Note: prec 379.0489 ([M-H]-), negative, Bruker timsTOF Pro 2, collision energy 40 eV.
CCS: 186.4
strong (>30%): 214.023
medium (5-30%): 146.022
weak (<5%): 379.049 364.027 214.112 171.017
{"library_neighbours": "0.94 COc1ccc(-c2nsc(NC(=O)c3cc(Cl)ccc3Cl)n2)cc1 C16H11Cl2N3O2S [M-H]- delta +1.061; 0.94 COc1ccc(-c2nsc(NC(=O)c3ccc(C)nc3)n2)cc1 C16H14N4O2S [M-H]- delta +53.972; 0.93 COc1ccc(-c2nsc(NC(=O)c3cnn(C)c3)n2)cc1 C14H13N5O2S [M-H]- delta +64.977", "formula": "C16H11F3N4O2S", "smiles": "COc1ccc(-c2nsc(NC(=O)c3cccnc3C(F)(F)F)n2)cc1"}
